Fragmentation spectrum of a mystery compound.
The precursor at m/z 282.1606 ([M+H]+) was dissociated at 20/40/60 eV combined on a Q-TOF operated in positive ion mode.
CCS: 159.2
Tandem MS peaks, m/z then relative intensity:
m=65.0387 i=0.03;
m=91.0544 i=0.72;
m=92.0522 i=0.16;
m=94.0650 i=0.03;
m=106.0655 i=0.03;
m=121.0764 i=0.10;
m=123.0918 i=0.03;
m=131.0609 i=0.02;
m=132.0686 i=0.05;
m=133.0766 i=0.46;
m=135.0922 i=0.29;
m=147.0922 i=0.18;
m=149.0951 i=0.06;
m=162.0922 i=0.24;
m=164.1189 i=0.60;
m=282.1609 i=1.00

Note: [M+H]+ assumed; M = 282.1606 - 1.0073 = 281.1533 Da.
Formula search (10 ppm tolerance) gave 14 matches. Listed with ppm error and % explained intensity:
C17H19N3O +1.8 ppm, 95%
C14H20FN3O2 -2.2 ppm, 95%
C7H17F2N9O +3.2 ppm, 59%
C10H16FN9 +7.3 ppm, 87%
Tied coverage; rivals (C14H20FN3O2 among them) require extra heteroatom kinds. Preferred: C17H19N3O, +1.8 ppm, RDBE 10.
Working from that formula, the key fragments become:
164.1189 C9H14N3+, loss of C8H6O
162.0922 C10H12NO+, loss of C7H8N2
147.0922 C9H11N2+, loss of C8H9NO
135.0922 C8H11N2+, loss of C9H9NO
133.0766 C8H9N2+, loss of C9H11NO
121.0764 C7H9N2+, loss of C10H11NO
91.0544 C7H7+, loss of C10H13N3O; benzyl/tropylium
With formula C17H19N3O, the structure that explains the spectrum is CN1CCN(C(=O)Cc2ccccc2)Cc2cccnc21.
